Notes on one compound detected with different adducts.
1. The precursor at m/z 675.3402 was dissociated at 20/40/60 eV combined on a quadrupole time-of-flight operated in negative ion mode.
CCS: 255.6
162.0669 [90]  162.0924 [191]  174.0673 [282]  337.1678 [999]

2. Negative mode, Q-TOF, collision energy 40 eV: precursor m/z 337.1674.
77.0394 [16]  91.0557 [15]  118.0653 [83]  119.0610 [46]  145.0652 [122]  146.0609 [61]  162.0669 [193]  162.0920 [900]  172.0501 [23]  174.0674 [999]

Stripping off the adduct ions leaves 338.1737 from 675.3402 as [2M-H]-, 338.1747 from 337.1674 as [M-H]-.
Formula: C19H22N4O2
Fragments: from the [2M-H]- precursor, 337.1678 C19H21N4O2-; 174.0673 C9H8N3O-; 162.0924 C10H12NO-; 162.0669 C8H8N3O-
Smiles: Cc1nc2cc(=O)[nH]n2c(C)c1CNC(=O)C(C)Cc1ccccc1
